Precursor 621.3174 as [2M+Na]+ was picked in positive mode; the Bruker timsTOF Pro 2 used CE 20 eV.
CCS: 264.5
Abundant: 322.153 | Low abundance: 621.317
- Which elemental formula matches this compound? C17H21N3O2
- Annotate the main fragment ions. 322.153 C17H21N3NaO2+
- Sum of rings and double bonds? 9
